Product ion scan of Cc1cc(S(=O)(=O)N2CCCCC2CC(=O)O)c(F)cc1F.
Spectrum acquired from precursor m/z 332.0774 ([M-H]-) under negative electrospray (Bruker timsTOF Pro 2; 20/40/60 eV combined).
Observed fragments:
107.0308 -> 12, 108.0382 -> 2 (C7H5F-), 109.0464 -> 9 (C7H6F-), 122.0418 -> 4, 127.0367 -> 6 (C7H5F2-), 150.0728 -> 3, 172.0005 -> 4 (C7H5FO2S-), 173.0081 -> 36 (C7H6FO2S-), 204.1197 -> 3, 227.0430 -> 3, 268.0821 -> 16, 288.0883 -> 100 (C13H16F2NO2S-), 332.0781 -> 6 (C14H16F2NO4S-)
CCS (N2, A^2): 168.2
